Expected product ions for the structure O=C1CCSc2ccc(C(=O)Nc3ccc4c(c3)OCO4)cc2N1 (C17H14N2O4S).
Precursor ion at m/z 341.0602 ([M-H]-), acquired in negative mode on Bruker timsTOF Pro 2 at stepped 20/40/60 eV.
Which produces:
122.006 : 22; 134.024 : 122; 148.994 : 59; 150.002 : 86; 174.998 : 36; 177.025 : 28; 178.033 : 117; 283.019 : 25; 284.027 : 22; 285.034 : 100; 295.055 : 46; 312.058 : 102; 313.030 : 47; 313.066 : 107; 341.060 : 999
Collision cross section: 184.4
